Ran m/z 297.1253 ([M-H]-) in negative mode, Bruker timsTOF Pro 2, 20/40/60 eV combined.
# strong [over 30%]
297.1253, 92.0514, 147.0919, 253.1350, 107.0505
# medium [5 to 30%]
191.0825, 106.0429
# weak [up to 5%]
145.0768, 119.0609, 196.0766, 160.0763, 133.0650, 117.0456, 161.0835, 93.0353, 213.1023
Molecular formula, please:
C17H18N2O3
Fragment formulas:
253.1350 C16H17N2O-, 147.0919 C9H11N2-, 92.0514 C6H6N-
Substructures:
carboxylic acid; tertiary amine; benzene ring; pyridine
Predicted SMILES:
CC1CN(Cc2ncccc2C(=O)O)Cc2ccccc2O1
